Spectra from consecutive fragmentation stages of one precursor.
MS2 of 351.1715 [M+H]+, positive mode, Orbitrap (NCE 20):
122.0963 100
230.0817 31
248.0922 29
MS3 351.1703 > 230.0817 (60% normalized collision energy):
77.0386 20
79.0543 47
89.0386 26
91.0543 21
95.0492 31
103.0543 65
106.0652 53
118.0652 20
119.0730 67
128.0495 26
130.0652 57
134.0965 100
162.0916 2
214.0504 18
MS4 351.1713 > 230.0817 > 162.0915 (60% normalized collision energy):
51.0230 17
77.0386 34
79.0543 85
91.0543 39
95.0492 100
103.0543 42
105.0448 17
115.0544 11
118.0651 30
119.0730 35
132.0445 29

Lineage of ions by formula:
C21H23N2O3+ -(C8H11N)-> C13H12NO3+ -(C3O2)-> C10H12NO+
FORMULA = C21H22N2O3
SMILES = c1ccc2c(c1CC)c(O)c(C(=O)N(CC)c1ccccc1)c(=O)n2C
NAME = Paquinimod
